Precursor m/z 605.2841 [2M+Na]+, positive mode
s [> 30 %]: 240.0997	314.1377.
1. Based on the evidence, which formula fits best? C16H21NO4
2. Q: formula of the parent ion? C32H42N2NaO8+
3. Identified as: 1-(2-ethoxy-2-phenylacetyl)piperidine-4-carboxylic acid
4. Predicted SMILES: CCOC(C(=O)N1CCC(C(=O)O)CC1)c1ccccc1
5. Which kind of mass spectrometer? Bruker timsTOF Pro 2
6. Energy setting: 60 eV
7. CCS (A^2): 246.6
